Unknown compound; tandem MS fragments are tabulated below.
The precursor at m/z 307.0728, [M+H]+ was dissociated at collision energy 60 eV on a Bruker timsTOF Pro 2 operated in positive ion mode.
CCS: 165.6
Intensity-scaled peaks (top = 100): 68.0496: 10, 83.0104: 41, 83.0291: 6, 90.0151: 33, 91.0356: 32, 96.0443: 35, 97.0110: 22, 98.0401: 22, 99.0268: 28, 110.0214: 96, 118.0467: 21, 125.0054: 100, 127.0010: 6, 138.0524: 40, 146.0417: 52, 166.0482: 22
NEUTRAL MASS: 306.0650
PRECURSOR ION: C12H14F3N2O2S+
FRAGMENTS: 146.0417 C6H6F2NO+; 138.0524 C5H7F3N+; 125.0054 C6H5OS+; 110.0214 C3H3F3N+; 83.0104 C2H2F3+
FORMULA: C12H13F3N2O2S
RDBE: 6
GROUPS: amide; lactam; thiophene; trifluoromethyl
SMILES: Cc1ccc(C(=O)NC2CC(=O)N(CC(F)(F)F)C2)s1
